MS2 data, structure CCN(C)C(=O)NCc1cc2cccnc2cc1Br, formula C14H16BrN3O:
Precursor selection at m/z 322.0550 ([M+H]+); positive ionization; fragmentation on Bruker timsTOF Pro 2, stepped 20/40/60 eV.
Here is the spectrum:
"m/z (Th)","rel_int","assignment"
"141.0579","0.05","C10H7N+"
"142.0656","0.06","C10H8N+"
"155.0609","0.02","C10H7N2+"
"220.9841","0.46","C10H8BrN+"
"262.9823","1.00","C11H8BrN2O+"
"322.0555","0.31","C14H17BrN3O+"
Collision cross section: 167.6
